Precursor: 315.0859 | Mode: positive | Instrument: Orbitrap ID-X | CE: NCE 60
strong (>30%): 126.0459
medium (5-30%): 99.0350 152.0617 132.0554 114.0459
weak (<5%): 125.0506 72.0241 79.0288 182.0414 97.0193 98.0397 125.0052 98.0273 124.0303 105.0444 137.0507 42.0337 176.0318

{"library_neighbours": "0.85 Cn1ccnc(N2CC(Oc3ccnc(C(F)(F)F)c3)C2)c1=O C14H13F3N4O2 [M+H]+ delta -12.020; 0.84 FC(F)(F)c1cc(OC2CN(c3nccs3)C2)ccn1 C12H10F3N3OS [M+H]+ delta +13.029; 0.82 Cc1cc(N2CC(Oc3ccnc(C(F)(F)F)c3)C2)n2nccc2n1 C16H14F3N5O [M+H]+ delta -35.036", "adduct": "[M+H]+", "candidate_formulas": "C11H7FN10O (-0.7 ppm), C17H14O6 (-1.3 ppm), C13H10F4N4O (-1.4 ppm), C10H14N6O4S (-3.5 ppm); 34 CHNOPSFCl formulas within 5 ppm", "formula": "C13H10F4N4O", "smiles": "Fc1cncnc1N1CC(Oc2ccnc(C(F)(F)F)c2)C1"}
